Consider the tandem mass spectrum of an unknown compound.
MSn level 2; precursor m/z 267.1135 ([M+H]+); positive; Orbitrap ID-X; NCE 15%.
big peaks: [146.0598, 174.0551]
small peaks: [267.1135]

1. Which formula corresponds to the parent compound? C16H14N2O2
2. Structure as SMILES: O=C(CN1Cc2ccccc2C1=O)Nc1ccccc1
